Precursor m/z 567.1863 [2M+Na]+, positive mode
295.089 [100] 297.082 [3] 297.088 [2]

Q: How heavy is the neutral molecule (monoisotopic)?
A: 272.0983
Q: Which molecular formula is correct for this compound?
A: C15H16N2OS
Q: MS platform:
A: Bruker timsTOF Pro 2
Q: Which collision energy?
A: 20 eV
Q: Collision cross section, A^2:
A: 229.0
